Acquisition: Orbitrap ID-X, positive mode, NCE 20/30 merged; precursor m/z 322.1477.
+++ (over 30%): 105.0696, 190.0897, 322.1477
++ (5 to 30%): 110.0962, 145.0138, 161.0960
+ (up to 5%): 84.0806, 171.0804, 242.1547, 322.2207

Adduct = [M+H]+
Candidate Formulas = C17H21ClFN3 (-1.2 ppm), C17H23NO3S (+1.7 ppm), C14H24FNO4S (-1.8 ppm), C18H16FN5 (+4.5 ppm), C14H22ClF2N3O (-4.7 ppm); 14 CHNOPSFCl formulas within 5 ppm
Formula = C17H23NO3S
Precursor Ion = C17H24NO3S+
Smiles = Cc1cccc(CC(=O)N2C3CCC2CC(S(C)(=O)=O)C3)c1
